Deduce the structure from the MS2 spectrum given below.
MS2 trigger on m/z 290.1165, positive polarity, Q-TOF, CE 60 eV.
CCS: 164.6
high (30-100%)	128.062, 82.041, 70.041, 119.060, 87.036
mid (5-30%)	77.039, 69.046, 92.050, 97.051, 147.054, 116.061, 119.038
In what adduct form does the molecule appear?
[M+H]+
Suggest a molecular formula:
C12H12FN7O
Write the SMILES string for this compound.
O=c1n(Cc2ncnn2CCF)nnn1-c1ccccc1
